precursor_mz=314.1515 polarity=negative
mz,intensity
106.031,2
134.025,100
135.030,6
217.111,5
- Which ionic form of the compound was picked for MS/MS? [M-H]-
- Neutral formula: C17H21N3O3
- Which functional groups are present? amide; benzene ring
- Please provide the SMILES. Cc1nnc(COc2ccc(NC(=O)C3CCCCC3)cc2)o1
- Instrument: Bruker timsTOF Pro 2
- Energy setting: 40 eV
- CCS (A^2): 184.8
